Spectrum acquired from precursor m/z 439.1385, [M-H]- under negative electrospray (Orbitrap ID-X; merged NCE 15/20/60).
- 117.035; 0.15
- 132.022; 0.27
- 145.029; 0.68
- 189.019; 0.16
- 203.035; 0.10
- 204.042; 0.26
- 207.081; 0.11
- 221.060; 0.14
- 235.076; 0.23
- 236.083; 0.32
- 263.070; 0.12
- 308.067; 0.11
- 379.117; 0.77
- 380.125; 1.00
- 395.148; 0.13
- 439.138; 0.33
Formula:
C24H24O8
IHD?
13
Compound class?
Lipids and lipid-like molecules > Fatty Acyls > Fatty acid esters
What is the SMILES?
c1(O)ccc(CC2(C(=O)OC)OC(=O)C(O)=C2c2ccc(O)cc2)cc1CC1OC1(C)C
Can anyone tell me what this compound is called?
Butyrolactone III
Organism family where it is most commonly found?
Trichocomaceae
